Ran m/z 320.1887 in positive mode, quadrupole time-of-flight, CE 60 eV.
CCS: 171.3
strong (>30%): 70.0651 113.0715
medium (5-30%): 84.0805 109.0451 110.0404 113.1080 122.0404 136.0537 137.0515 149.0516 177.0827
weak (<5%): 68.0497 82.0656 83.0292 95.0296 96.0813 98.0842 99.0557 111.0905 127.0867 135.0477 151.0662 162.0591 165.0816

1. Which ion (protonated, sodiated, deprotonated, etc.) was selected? [M+H]+
2. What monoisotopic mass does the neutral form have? 319.1808
3. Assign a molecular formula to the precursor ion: C16H23FN5O+
4. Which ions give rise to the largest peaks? 149.0516 C8H6FN2+; 113.0715 C5H9N2O+; 70.0651 C4H8N+
5. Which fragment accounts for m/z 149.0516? C8H6FN2+
6. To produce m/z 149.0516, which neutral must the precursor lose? C8H17N3O
7. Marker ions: 109.0451 = fluorobenzyl
8. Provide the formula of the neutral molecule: C16H22FN5O
9. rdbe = 8
10. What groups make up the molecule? tertiary amine, urea, benzene ring, imidazole, aryl fluoride
11. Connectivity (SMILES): CCn1c(CN2CCCN(C(N)=O)CC2)nc2cc(F)ccc21
